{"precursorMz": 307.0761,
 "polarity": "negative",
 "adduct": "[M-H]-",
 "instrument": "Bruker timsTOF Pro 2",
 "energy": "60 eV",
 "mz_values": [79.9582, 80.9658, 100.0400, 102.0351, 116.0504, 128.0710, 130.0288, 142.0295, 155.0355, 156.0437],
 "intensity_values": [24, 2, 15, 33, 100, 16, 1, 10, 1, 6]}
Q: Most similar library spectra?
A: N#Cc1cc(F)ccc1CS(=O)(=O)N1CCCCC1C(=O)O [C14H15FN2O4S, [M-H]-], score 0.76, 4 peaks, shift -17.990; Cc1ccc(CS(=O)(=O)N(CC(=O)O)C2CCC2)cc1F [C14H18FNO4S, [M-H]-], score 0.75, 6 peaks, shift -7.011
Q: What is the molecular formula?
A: C14H16N2O4S
Q: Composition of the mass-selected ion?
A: C14H15N2O4S-
Q: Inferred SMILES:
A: N#Cc1cccc(CS(=O)(=O)N(CC(=O)O)C2CCC2)c1
